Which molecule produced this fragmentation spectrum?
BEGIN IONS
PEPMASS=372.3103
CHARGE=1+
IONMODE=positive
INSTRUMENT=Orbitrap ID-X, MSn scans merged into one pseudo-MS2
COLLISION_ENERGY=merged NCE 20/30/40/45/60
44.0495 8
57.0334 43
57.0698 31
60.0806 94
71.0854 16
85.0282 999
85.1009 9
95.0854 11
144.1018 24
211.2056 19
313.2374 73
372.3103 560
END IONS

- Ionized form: [M]+
- What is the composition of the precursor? C21H42NO4+
- Annotate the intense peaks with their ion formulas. 313.2374 C18H33O4+; 85.0282 C4H5O2+; 60.0806 C3H10N+
- Can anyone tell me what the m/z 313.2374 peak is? C18H33O4+
- Neutral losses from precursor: C3H9N (trimethylamine) to 313.2374
- Which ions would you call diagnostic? 85.0282 = acylcarnitine marker, 60.0806 = protonated trimethylamine, 57.0698 = butyl cation
- So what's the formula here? C21H42NO4+
- Which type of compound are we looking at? Quaternary ammonium salts
- Groups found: carboxylic acid; ester; quaternary ammonium; long alkyl chain
- Resolved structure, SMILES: CCCCCCCCCCCCCC(=O)OC(CC(=O)O)C[N+](C)(C)C
- What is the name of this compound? Tetradecanoylcarnitine
- From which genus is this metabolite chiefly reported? Homo
